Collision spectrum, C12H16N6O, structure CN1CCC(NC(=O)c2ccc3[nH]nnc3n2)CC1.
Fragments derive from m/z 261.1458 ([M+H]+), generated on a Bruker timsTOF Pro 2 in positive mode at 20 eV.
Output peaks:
strong (>30%): 261.1464 [C12H17N6O+] 98.0972 [C6H12N+] 233.1404
medium (5-30%): 115.1241 [C6H15N2+] 119.0248 96.0817 [C6H10N+]
weak (<5%): 202.0990
CCS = 163.3
